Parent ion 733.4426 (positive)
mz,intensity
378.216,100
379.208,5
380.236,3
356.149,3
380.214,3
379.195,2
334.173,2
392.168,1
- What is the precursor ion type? [2M+Na]+
- Based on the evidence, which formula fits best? C21H29N3O2
- Which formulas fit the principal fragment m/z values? 378.216 C21H29N3NaO2+
- How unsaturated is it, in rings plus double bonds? 9
- Which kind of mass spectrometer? Bruker timsTOF Pro 2
- Energy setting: 40 eV
- Collision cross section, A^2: 276.0
